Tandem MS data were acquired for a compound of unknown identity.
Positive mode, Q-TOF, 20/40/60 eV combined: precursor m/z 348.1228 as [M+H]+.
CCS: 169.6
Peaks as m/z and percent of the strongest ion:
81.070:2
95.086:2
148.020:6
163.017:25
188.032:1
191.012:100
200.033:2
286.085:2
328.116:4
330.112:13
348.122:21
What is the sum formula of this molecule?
C16H17F4NO3
Compound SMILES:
O=C(O)CC1CCCN(C(=O)c2ccc(F)cc2C(F)(F)F)CC1
Compound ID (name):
2-{1-[4-fluoro-2-(trifluoromethyl)benzoyl]azepan-4-yl}acetic acid
